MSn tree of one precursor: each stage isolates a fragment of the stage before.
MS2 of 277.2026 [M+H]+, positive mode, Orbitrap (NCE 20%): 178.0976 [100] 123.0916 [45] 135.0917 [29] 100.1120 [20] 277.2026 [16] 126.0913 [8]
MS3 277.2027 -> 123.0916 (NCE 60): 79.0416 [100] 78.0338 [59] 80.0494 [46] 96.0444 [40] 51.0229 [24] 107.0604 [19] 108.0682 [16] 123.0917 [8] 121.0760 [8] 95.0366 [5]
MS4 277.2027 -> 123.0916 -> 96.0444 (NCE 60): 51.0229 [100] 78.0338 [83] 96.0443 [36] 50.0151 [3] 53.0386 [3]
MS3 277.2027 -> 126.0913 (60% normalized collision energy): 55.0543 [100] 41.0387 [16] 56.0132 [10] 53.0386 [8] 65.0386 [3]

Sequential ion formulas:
C15H25N4O+ -(C8H14N2O)-> C7H11N2+
C15H25N4O+ -(C8H13N3)-> C7H12NO+
Best-fit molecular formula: C15H24N4O
Structural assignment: CN(C)c1ncccc1CNC(=O)N1CCCCCC1
